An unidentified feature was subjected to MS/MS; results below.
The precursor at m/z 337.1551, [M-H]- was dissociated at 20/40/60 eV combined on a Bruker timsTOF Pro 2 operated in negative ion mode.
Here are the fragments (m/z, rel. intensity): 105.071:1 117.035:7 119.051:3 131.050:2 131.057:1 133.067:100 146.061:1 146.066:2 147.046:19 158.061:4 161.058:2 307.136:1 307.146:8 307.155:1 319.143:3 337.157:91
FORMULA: C20H22N2O3
SMILES: CCNC(=O)c1cccc(CNC(=O)C2COc3ccccc3C2)c1
